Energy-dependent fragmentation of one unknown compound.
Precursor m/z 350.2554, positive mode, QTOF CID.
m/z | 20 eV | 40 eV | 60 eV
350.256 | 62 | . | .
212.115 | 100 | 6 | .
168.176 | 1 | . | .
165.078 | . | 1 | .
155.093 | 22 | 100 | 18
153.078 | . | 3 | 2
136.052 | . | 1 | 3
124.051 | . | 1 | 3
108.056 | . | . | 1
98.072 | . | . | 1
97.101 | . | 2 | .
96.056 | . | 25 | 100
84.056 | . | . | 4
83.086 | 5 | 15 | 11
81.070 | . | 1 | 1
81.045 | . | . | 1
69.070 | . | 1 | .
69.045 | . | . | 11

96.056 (C4H6N3+) becomes the base peak at high energy, while 212.115 (C8H14N5O2+) holds that role at low energy.
1. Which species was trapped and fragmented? [M+H]+
2. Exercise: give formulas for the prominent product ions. 212.115 C8H14N5O2+, 155.093 C6H11N4O+, 96.056 C4H6N3+, 83.086 C6H11+, 69.045 C3H5N2+
3. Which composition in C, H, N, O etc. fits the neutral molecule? C18H31N5O2
4. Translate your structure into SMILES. CNC(=O)Cn1cc(NC(=O)CNC2CCCCC2C(C)(C)C)cn1
5. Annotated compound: 2-[(2-tert-butylcyclohexyl)amino]-N-{1-[(methylcarbamoyl)methyl]-1H-pyrazol-4-yl}acetamide
